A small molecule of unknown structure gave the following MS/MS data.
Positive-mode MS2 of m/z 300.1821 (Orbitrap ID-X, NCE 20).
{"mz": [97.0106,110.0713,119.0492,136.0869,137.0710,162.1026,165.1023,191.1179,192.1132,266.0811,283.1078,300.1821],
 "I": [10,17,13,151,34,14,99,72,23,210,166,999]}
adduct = [M+H]+
fragments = 191.1179 C11H15N2O+, 165.1023 C9H13N2O+, 137.0710 C7H9N2O+, 136.0869 C7H10N3+
formula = C16H21N5O
smiles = CCOc1cccnc1N1CCN(c2cc(C)ncn2)CC1
